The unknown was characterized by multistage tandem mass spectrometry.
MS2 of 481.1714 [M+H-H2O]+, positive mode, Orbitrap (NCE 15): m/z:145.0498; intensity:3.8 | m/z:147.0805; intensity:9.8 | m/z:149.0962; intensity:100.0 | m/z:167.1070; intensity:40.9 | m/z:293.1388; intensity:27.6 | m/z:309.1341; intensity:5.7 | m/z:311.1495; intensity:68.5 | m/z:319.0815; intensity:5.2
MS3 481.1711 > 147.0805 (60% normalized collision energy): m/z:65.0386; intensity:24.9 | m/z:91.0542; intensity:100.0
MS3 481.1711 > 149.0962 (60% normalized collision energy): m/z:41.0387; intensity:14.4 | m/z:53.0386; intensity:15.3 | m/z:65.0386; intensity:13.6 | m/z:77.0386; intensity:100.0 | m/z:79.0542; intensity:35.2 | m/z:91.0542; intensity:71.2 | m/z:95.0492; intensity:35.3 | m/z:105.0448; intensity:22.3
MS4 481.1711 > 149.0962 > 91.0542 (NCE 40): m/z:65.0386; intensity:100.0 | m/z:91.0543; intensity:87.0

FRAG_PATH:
C23H29O11+ -(C13H18O10)-> C10H11O+
C23H29O11+ -(C13H16O10)-> C10H13O+ -(C3H6O)-> C7H7+
Formula: C23H30O12
Class: Phenylpropanoids and polyketides > Tannins > Hydrolyzable tannins
Smiles: CC(C)(O)C1CC=C(C(=O)OCC2OC(Oc3cc(C(=O)O)cc(O)c3O)C(O)C(O)C2O)CC1
Name: cypellocarpin A
